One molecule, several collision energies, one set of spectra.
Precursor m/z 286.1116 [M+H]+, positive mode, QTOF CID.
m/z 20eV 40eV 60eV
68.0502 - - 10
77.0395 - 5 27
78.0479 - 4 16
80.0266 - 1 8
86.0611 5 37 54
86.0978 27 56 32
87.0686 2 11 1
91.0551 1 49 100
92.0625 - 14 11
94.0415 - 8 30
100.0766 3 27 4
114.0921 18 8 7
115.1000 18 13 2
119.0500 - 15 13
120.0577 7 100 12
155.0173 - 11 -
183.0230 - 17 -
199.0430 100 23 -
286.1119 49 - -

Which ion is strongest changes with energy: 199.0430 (C9H11O3S+) at the low end, 91.0551 (C7H7+) at the high end.
{"fragments": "199.0430 C9H11O3S+; 155.0173 C7H7O2S+; 120.0577 C8H8O+; 119.0500 C8H7O+; 115.1000 C6H13NO+; 114.0921 C6H12NO+; 100.0766 C5H10NO+; 94.0415 C6H6O+", "formula": "C13H19NO4S", "smiles": "CCCNC(=O)C(C)Oc1ccc(S(C)(=O)=O)cc1"}
